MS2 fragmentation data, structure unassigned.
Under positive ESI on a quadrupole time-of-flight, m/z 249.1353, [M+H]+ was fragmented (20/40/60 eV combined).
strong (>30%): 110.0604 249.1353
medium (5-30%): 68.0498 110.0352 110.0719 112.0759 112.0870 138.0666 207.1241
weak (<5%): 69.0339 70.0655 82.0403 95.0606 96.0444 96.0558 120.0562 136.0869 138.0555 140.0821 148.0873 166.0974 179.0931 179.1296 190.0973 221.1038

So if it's [M+H]+, the molecule itself is 249.1353 - 1.0073 = 248.1280 Da.
8 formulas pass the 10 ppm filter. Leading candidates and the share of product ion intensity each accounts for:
C12H16N4O2 +2.8 ppm, 100%
C10H21N2O3P -3.9 ppm, 98%
C7H17ClN8 +6.3 ppm, 94%
Since C12H16N4O2 explains more fragment intensity than any rival, it was chosen (+2.8 ppm, RDBE 7).
Assigned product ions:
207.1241 C10H15N4O+, loss of C2H2O
138.0666 C6H8N3O+, loss of C6H9NO
112.0870 C5H10N3+, loss of C7H7NO2
110.0719 C5H8N3+, loss of C7H9NO2
110.0604 C6H8NO+, loss of C6H9N3O
110.0352 C4H4N3O+, loss of C8H13NO
68.0498 C4H6N+, loss of C8H11N3O2
Putative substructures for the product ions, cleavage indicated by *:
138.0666 *C(=O)Nc1cnn(CC)c1
112.0870 *Nc1cnn(CC)c1
110.0719 *Nc1cnn(CC)c1
110.0604 *Cc1c(C)noc1C
Assigned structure CCn1cc(NC(=O)Cc2c(C)noc2C)cn1; molecular formula C12H16N4O2.
